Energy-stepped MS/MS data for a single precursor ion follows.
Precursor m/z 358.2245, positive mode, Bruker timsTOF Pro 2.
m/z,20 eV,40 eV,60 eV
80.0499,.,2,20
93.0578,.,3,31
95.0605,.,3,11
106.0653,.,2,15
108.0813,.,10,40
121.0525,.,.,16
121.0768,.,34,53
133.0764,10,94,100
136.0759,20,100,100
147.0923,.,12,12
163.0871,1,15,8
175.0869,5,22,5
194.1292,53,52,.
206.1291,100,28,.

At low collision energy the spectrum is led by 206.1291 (C11H16N3O+); at high energy, 133.0764 (C8H9N2+) takes over.
Q: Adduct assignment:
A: [M+H]+
Q: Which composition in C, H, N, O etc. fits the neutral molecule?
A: C19H27N5O2
Q: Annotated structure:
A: CC(C)c1[nH]ccc1C(=O)NCC1CCC(=O)N(C)C1c1cnn(C)c1
